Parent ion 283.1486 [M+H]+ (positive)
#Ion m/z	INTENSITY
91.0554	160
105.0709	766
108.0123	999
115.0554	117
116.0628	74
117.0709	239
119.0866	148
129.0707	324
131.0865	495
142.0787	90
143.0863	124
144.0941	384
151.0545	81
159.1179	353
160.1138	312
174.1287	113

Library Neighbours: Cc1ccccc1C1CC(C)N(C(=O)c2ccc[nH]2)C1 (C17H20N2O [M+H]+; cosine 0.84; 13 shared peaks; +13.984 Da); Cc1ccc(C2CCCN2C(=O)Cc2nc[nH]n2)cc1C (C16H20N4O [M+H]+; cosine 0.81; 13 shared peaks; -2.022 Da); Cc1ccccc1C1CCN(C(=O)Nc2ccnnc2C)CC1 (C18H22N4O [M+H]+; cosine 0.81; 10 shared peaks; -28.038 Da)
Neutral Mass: 282.1402
Formula: C14H22N2O2S
Precursor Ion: C14H23N2O2S+
Groups: sulfonamide; benzene ring; pyrrolidine
Smiles: Cc1ccccc1C1CC(C)N(S(=O)(=O)N(C)C)C1
Instrument: Bruker timsTOF Pro 2
Collision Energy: 40 eV
Ccs: 163.1
